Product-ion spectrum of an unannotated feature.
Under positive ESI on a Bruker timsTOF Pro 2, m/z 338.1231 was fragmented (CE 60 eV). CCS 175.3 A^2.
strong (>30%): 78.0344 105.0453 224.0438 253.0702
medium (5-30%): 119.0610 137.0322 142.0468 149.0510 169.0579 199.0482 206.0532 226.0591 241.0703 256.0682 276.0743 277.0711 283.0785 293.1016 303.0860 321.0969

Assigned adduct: [M+H]+. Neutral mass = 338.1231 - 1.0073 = 337.1158 Da.
Neutral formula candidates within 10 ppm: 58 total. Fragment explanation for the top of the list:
C10H20FN7OS2 +1.0 ppm, 89%
C15H14F3N5O +2.3 ppm, 92%
C8H22F2N5O3PS +2.7 ppm, 88%
Top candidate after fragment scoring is C15H14F3N5O at +2.3 ppm with RDBE 10.
The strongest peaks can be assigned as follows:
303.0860 C15H10F3N4+, loss of H5NO
293.1016 C14H12F3N4+, loss of formamide (or NH3 + CO) (CH3NO)
277.0711 C13H8F3N4+, loss of C2H7NO
276.0743 C14H9F3N3+, loss of CH6N2O
256.0682 C14H8F2N3+, loss of CH7FN2O
253.0702 C11H8F3N4+, loss of C4H7NO
241.0703 C10H8F3N4+, loss of C5H7NO
224.0438 C10H5F3N3+, loss of C5H10N2O
199.0482 C9H6F3N2+, loss of C6H9N3O
The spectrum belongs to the C15H14F3N5O compound NC(=O)C1CCN(c2cc(C(F)(F)F)nc(-c3ccccn3)n2)C1.
